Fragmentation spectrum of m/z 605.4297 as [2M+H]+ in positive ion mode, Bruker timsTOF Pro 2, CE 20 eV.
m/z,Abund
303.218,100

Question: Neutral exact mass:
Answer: 302.2107
Question: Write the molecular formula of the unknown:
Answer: C17H26N4O
Question: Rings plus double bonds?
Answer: 7
